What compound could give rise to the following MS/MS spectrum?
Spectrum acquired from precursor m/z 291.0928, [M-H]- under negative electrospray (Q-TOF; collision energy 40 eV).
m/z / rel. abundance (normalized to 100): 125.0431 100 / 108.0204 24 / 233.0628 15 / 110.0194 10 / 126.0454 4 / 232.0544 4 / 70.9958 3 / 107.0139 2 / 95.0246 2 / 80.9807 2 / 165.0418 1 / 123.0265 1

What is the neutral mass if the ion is [M-H]-? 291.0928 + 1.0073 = 292.1001 Da.
Of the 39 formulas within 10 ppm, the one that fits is C13H16N4O2S (+2.3 ppm, RDBE 8).
Assigned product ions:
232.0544 C11H10N3OS-, loss of C2H5NO
125.0431 C7H9S-, loss of C6H6N4O2
110.0194 C6H6S-, loss of C7H9N4O2
108.0204 C4H2N3O-, loss of C9H13NOS
Matched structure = N-[1-(carbamoylmethyl)-1H-pyrazol-4-yl]-5-ethyl-4-methylthiophene-2-carboxamide, C13H16N4O2S, CCc1sc(C(=O)Nc2cnn(CC(N)=O)c2)cc1C
